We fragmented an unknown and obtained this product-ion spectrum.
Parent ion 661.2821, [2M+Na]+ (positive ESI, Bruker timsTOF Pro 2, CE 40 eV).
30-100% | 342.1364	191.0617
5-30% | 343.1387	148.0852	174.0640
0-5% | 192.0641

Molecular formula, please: C15H21N5OS. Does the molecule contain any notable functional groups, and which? urea, pyrazole, thiazole. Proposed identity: 1-{4,4-dimethyl-4H,5H,6H-cyclopenta[d][1,3]thiazol-2-yl}-3-[1-(propan-2-yl)-1H-pyrazol-3-yl]urea. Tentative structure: CC(C)n1ccc(NC(=O)Nc2nc3c(s2)CCC3(C)C)n1.
